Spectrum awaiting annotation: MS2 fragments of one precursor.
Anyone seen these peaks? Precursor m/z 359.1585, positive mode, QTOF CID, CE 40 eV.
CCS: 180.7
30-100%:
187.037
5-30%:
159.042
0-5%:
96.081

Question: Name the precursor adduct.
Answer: [M+H]+
Question: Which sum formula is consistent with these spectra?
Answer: C17H21F3N2O3
Question: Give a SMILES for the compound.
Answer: c1cc(C(=O)N2CCCC(O)(CC(=O)NC)C2)c(C)cc1C(F)(F)F
